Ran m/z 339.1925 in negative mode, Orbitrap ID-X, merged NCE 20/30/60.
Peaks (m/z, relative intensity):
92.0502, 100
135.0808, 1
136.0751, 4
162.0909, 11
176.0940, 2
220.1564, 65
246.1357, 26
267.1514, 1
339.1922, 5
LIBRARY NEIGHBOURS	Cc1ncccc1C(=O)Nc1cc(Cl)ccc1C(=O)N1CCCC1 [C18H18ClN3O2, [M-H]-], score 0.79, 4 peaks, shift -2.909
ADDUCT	[M-H]-
FORMULA	C18H24N6O
PRECURSOR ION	C18H23N6O-
FRAGMENTS	246.1357 C12H16N5O-; 220.1564 C11H18N5-; 162.0909 C8H10N4-; 136.0751 C6H8N4-; 92.0502 C6H6N-
GROUPS	tertiary amine; urea; benzene ring; piperazine; pyrimidine
SMILES	Cc1nc(N2CCN(C)CC2)nc(C)c1NC(=O)Nc1ccccc1
